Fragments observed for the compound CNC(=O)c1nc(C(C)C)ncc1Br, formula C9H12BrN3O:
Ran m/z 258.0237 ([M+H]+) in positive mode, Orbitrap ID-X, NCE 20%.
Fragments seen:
150.9507=0.05;198.9865=0.14 [C7H8BrN2+];240.0132=0.99 [C9H11BrN3+];258.0236=1.00 [C9H13BrN3O+]
